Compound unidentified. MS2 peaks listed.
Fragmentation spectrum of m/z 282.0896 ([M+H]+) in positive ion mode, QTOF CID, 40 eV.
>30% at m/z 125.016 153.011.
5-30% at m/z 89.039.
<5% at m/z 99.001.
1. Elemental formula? C14H16ClNO3
2. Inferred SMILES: Cc1c(Cl)cccc1C(=O)N(CC(=O)O)CC1CC1
